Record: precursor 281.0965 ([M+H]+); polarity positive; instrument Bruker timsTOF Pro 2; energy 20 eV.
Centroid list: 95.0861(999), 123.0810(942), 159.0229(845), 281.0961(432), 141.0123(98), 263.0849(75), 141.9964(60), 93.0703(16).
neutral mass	280.0882
formula	C13H16N2O3S
groups	carboxylic acid, amide, thiazole
smiles	O=C(O)c1csc(CNC(=O)C2CC3CCC2C3)n1
name	2-[({bicyclo[2.2.1]heptan-2-yl}formamido)methyl]-1,3-thiazole-4-carboxylic acid
